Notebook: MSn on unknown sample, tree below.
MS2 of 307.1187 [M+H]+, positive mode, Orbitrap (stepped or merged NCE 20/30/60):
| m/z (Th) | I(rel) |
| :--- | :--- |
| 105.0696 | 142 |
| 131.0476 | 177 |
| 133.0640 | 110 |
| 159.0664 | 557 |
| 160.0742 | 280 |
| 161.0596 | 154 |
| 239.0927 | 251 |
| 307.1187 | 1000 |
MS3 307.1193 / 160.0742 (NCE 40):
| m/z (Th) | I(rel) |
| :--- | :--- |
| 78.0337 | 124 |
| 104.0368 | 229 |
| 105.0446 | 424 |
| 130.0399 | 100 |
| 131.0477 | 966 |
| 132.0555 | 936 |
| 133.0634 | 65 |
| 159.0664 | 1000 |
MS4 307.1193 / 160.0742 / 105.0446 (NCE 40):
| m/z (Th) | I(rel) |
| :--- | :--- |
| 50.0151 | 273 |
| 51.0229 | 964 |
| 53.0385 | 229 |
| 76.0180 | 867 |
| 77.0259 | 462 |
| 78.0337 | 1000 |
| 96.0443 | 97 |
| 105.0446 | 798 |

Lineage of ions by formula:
C17H15N4O2+, minus C9H7O2 gives C8H8N4+
Provide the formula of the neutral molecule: C17H14N4O2
Write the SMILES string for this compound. c1coc(C(CNc2ncnc3cnccc23)c2ccco2)c1
